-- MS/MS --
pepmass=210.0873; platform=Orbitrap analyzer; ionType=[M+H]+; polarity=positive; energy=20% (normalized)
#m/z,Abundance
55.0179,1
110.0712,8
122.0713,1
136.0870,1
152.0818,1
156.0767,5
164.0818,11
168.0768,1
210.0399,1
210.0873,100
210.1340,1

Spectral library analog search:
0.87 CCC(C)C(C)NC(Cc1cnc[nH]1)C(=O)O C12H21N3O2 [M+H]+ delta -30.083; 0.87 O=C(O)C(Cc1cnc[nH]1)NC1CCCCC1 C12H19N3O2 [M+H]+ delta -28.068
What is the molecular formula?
C9H11N3O3
Any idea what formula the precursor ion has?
C9H12N3O3+
Putative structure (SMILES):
Cc1cc2n(n1)CCC(=O)N2CC(=O)O
